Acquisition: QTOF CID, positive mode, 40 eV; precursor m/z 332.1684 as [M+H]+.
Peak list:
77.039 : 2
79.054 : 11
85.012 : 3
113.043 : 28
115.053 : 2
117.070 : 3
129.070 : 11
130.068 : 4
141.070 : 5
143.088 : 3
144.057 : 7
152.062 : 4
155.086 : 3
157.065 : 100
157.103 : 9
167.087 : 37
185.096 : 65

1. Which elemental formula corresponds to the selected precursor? C19H26NO2S+
2. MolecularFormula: C19H25NO2S
3. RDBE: 8
4. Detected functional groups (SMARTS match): amide, alcohol, thioether, benzene ring
5. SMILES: O=C(NCC1(O)CCSCC1)C1CC12CCCc1ccccc12
